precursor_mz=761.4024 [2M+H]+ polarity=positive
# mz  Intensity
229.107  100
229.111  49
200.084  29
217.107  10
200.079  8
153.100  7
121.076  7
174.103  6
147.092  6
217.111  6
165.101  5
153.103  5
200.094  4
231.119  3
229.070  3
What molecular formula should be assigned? C20H24N6O2
Product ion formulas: 229.107 C12H13N4O+, 217.107 C11H13N4O+, 174.103 C10H12N3+, 165.101 C9H13N2O+, 153.103 C8H13N2O+, 147.092 C9H11N2+, 121.076 C7H9N2+
Exam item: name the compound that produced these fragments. rac-5-ethyl-N-{[(2R,3S)-2-(1H-pyrazol-4-yl)oxan-3-yl]methyl}-1-(pyridin-2-yl)-1H-pyrazole-4-carboxamide
Structure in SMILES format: CCc1c(C(=O)NCC2CCCOC2c2cn[nH]c2)cnn1-c1ccccn1
Which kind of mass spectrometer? Bruker timsTOF Pro 2
Collision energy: 60 eV
